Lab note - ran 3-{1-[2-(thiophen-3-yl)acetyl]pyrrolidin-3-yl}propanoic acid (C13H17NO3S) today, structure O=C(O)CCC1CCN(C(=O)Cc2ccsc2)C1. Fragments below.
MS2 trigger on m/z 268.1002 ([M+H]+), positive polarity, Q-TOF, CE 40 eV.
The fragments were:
m/z 144.102/18.2 126.092/48.9 124.076/12.8 109.065/4.8 97.011/89.7 96.081/2.7 95.050/2.5 85.066/18.1 82.066/100.0 81.071/27.0 80.050/3.1 79.055/9.7 77.040/2.9 67.055/2.7.
Ion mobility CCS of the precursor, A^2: 159.8
